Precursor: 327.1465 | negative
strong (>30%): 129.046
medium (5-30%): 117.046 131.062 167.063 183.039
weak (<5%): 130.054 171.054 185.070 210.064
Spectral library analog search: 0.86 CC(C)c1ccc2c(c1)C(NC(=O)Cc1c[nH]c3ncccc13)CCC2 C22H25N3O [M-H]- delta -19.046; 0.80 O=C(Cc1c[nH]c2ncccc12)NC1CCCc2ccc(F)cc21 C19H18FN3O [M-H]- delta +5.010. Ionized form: [M-H]-. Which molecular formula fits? C17H20N4O3. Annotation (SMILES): CNC(=O)CC1(O)CCCN(C(=O)c2ccnc3ccncc23)C1. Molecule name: 2-[3-hydroxy-1-(1,6-naphthyridine-4-carbonyl)piperidin-3-yl]-N-methylacetamide. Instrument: Bruker timsTOF Pro 2. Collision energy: 60 eV. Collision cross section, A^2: 184.6.
